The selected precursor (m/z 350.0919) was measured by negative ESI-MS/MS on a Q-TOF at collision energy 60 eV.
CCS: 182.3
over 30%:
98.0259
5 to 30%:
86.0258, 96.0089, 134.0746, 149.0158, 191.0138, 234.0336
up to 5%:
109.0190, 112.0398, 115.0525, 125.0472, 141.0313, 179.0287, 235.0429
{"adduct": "[M-H]-", "formula": "C16H18ClN3O4", "smiles": "CN1C(=O)CC(C(=O)NCC2COC(=O)N2)C1c1cccc(Cl)c1"}
